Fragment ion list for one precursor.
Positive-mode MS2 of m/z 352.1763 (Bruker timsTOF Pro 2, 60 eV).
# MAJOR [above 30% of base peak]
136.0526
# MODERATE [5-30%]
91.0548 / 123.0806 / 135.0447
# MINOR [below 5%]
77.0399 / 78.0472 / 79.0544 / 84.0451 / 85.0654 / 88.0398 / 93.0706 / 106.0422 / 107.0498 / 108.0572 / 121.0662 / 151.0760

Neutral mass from [M+H]+: 352.1763 - 1.0073 = 351.1690 Da.
Mass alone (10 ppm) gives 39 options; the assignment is C18H25NO6, error +2.4 ppm, RDBE 7.
Taking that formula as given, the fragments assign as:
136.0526 C8H8O2+, loss of C10H18NO4
135.0447 C8H7O2+, loss of C10H19NO4
123.0806 C8H11O+, loss of C10H15NO5
91.0548 C7H7+, loss of C11H19NO6
Fragment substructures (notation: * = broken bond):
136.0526 *Oc1ccc(C)cc1OC
135.0447 *Oc1ccc(C)cc1OC
123.0806 *c1ccc(C)cc1OC
91.0548 *c1ccc(C)cc1*
Compound: COc1cc(C)ccc1OCCC(=O)N(CC(=O)O)C1CCOCC1; Formula: C18H25NO6
